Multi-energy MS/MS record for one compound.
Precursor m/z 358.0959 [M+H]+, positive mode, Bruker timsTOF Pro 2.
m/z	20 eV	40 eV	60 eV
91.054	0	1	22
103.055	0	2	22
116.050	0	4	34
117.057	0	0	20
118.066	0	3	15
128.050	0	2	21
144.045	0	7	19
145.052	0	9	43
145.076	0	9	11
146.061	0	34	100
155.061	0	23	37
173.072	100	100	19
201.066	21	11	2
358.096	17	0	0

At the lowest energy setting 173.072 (C10H9N2O+) is the base peak; at the highest, 146.061 (C9H8NO+) is.
fragments: 201.066 C11H9N2O2+; 173.072 C10H9N2O+; 155.061 C10H7N2+; 146.061 C9H8NO+; 145.076 C9H9N2+; 144.045 C9H6NO+; 118.066 C8H8N+; 117.057 C8H7N+
formula: C18H16ClN3O3
smiles: COc1ccc(NC(=O)Cc2nn(C)c(=O)c3ccccc23)cc1Cl
name: N-(3-chloro-4-methoxyphenyl)-2-(3-methyl-4-oxo-3,4-dihydrophthalazin-1-yl)acetamide
